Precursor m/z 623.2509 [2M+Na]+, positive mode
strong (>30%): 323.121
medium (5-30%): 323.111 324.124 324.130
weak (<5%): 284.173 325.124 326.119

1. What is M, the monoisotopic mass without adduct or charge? 300.1296
2. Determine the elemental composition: C17H20N2OS
3. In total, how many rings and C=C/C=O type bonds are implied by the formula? 9
4. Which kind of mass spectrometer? Bruker timsTOF Pro 2
5. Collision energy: 40 eV
6. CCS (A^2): 238.8
